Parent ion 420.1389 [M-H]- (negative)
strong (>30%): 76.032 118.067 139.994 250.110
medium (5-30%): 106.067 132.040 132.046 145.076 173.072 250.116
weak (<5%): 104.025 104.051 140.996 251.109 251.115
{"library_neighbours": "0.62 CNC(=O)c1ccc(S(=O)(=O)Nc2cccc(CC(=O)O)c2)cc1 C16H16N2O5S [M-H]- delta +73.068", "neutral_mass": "421.1460", "formula": "C23H23N3O3S", "fragments": "250.110 C16H14N2O-, 173.072 C10H9N2O-, 145.076 C9H9N2-, 132.046 C8H6NO-, 118.067 C8H8N-, 106.067 C7H8N-, 104.051 C7H6N-, 76.032 C6H4-", "groups": "amide, aniline nitrogen, sulfonamide, benzene ring, pyridine", "smiles": "c1(N(C)S(=O)(=O)c2ccc(C(=O)NCC3(c4ccncc4)CC3)cc2)ccccc1", "instrument": "Bruker timsTOF Pro 2", "collision_energy": "60 eV", "ccs": "207.3"}
